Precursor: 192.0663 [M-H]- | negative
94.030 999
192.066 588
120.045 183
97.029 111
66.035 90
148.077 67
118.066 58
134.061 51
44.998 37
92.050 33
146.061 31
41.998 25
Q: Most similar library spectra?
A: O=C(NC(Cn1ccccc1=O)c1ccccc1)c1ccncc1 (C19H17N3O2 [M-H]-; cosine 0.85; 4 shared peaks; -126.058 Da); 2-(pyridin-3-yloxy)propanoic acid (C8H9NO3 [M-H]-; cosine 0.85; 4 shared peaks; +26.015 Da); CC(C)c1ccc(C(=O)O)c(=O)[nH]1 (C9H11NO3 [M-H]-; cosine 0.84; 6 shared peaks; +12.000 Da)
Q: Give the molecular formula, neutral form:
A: C10H11NO3
Q: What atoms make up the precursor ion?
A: C10H10NO3-
Q: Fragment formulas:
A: 148.077 C9H10NO-; 120.045 C7H6NO-; 94.030 C5H4NO-
Q: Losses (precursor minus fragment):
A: CO2 (carbon dioxide) to 148.077
Q: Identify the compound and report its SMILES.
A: O=C(O)c1ccnc(C2CCCO2)c1
Q: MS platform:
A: Orbitrap ID-X
Q: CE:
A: merged NCE 20/30/60
